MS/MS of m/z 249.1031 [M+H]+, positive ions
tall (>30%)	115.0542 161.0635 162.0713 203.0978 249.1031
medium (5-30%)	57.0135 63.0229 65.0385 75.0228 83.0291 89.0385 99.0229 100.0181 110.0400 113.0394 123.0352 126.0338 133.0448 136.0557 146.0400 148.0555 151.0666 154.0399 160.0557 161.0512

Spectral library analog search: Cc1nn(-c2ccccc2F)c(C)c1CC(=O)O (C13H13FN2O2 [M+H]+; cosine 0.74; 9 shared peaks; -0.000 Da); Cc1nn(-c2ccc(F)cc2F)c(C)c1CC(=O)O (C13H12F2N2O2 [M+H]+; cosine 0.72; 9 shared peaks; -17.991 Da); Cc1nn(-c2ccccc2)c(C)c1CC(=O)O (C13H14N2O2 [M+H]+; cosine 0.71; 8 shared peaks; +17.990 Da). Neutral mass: 248.0961. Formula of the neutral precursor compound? C13H13FN2O2. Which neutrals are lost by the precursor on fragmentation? CH2O2 (formic acid (or H2O + CO)) to 203.0978. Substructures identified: carboxylic acid; benzene ring; pyrazole; aryl fluoride. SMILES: Fc1ccc(-n2nc(C)c(CC(=O)O)c2C)cc1. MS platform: Orbitrap ID-X, MSn scans merged into one pseudo-MS2. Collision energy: merged NCE 20/40/45/60.
